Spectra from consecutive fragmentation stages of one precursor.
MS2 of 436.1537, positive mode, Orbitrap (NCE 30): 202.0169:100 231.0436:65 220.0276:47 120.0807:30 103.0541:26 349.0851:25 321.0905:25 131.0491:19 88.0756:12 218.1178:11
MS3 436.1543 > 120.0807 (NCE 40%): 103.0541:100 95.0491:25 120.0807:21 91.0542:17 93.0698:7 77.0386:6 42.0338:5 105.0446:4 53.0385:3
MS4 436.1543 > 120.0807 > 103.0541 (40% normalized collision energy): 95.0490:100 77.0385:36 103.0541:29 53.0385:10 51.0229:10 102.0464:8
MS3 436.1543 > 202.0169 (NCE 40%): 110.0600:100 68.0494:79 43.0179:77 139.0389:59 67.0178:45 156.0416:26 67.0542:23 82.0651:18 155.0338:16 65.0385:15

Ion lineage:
C20H26N3O6S+ -(C12H16N2O6S)-> C8H10N+ -(H3N)-> C8H7+
C20H26N3O6S+ -(C13H18N2O2)-> C7H8NO4S+
{"adduct": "[M+H]+", "formula": "C20H25N3O6S", "smiles": "Cc1oc(C)c(S(N)(=O)=O)c1C(=O)NCC(C(=O)N1CCOCC1)c1ccccc1"}
